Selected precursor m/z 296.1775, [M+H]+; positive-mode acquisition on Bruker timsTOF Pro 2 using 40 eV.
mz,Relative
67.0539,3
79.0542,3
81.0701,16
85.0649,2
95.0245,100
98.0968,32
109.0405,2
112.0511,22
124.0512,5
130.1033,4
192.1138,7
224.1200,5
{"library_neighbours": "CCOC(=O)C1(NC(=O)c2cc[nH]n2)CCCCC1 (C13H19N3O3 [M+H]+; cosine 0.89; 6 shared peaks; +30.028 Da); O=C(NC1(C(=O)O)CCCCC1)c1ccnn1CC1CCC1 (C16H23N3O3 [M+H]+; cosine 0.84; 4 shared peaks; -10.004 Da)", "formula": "C15H22FN3O2", "fragments": "224.1200 C11H15FN3O+; 112.0511 C4H6N3O+; 98.0968 C6H12N+; 95.0245 C4H3N2O+; 81.0701 C6H9+", "smiles": "O=C(NC1CCCCC1F)c1ccnn1C1CCOCC1", "name": "rac-N-[(1R,2R)-2-fluorocyclohexyl]-1-(oxan-4-yl)-1H-pyrazole-5-carboxamide"}
